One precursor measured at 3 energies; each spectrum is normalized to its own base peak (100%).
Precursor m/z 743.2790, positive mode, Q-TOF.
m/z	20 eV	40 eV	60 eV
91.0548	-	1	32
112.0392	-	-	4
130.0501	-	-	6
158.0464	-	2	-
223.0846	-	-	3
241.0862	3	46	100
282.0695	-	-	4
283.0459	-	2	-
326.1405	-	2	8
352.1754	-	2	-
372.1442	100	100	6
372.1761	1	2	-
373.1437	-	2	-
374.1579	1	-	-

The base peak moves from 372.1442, C20H22NO6+, at the lowest energy to 241.0862, C15H13O3+, at the highest.
Adduct: [2M+H]+
Formula: C20H21NO6
Smiles: COc1cc(C(=O)N2CCOC(C(=O)O)C2)ccc1OCc1ccccc1
Name: 4-[4-(benzyloxy)-3-methoxybenzoyl]morpholine-2-carboxylic acid
